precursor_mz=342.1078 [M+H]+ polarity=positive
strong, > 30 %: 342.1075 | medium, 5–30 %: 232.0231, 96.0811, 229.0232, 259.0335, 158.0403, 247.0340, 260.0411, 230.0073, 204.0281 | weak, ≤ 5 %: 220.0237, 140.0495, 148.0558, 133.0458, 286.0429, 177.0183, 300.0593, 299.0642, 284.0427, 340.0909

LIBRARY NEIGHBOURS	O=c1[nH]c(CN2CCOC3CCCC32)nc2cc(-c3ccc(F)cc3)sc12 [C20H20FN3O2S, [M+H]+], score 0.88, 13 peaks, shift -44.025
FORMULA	C18H16FN3OS
RDBE	12
SMILES	O=c1[nH]c(CN2CC3CC3C2)nc2cc(-c3ccc(F)cc3)sc12
NAME	2-({3-azabicyclo[3.1.0]hexan-3-yl}methyl)-6-(4-fluorophenyl)-3H,4H-thieno[3,2-d]pyrimidin-4-one
INSTRUMENT	Bruker timsTOF Pro 2
COLLISION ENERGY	stepped 20/40/60 eV
CCS	182.6
